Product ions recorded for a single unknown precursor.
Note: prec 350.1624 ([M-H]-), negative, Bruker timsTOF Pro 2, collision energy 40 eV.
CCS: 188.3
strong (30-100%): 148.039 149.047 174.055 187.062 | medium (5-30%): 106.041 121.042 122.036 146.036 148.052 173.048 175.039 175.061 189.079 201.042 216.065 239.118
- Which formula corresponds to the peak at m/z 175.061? C8H7N4O-
- Top-ranked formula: C19H21N5O2
- Substructures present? lactam; aniline nitrogen; benzene ring; pyrimidine
- Which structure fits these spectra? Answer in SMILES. Cc1cc(C)c(N2CCC(Nc3ncnc4onc(C)c34)C2=O)c(C)c1
